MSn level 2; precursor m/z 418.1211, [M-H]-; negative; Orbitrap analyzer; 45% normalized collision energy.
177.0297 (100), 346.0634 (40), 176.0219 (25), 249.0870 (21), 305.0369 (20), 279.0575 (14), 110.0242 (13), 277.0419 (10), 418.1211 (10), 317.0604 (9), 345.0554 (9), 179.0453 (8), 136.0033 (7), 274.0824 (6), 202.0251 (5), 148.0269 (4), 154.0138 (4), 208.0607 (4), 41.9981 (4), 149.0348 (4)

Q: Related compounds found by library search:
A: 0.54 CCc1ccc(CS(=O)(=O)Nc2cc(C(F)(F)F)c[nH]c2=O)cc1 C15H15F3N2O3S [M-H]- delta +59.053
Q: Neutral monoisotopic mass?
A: 419.1293
Q: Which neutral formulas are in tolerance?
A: C15H28ClF2N3O2S2 (+1.0 ppm), C25H22ClNO3 (-1.1 ppm), C20H19F2N3O5 (-2.1 ppm), C11H27ClN7O4PS (+3.0 ppm), C18H27ClNO6P (+4.6 ppm); 95 CHNOPSFCl formulas within 5 ppm
Q: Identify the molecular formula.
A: C20H19F2N3O5
Q: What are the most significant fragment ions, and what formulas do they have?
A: 274.0824 C13H12N3O4-; 249.0870 C12H13N2O4-; 202.0251 C9H4N3O3-; 179.0453 C8H7N2O3-; 177.0297 C8H5N2O3-; 176.0219 C8H4N2O3-; 136.0033 C6H2NO3-; 110.0242 C5H4NO2-
Q: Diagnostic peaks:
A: 41.9981 = cyanate
Q: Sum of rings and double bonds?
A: 12
Q: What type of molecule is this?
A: Pyridinecarboxylic acids and derivatives
Q: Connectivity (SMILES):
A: CC1CCOC2Cn3cc(C(=O)NCc4ccc(F)cc4F)c(=O)c(O)c3C(=O)N12
Q: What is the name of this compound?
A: Dolutegravir
